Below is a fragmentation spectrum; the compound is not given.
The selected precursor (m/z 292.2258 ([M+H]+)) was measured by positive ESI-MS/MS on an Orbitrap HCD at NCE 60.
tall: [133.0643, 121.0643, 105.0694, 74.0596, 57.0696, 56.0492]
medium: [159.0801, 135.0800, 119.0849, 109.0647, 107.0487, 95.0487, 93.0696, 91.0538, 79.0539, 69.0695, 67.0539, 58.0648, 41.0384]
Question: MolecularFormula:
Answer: C18H29NO2
Question: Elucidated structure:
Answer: CC(C)(C)NCC(O)COc1ccccc1C1CCCC1
Question: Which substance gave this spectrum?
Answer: penbutolol
